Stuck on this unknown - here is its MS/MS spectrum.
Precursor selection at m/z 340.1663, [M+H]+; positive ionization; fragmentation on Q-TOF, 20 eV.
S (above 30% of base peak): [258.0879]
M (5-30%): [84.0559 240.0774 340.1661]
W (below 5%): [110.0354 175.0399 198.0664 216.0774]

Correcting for [M+H]+, the parent compound comes out at 340.1663 - 1.0073 = 339.1590 Da.
Mass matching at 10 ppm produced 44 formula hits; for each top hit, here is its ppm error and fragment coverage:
C12H21N9OS +0.1 ppm, 99%
C16H22FN3O4 -1.2 ppm, 99%
C19H21N3O3 +2.2 ppm, 100%
C17H26NO4P -2.7 ppm, 100%
C9H19F2N9O3 +3.3 ppm, 100%
Rather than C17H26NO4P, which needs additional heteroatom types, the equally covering C19H21N3O3 is selected (+2.2 ppm, RDBE 11).
So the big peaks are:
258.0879 C13H12N3O3+, loss of C6H10
240.0774 C13H10N3O2+, loss of C6H12O
84.0559 C3H6N3+, loss of C16H16O3
Annotated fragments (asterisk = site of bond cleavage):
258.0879 *n1nccc1NC(=O)CC1OC(=O)c2ccccc21
84.0559 *Nc1ccnn1*
Correct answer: O=C(CC1OC(=O)c2ccccc21)Nc1ccnn1C1CCCCC1 with formula C19H21N3O3
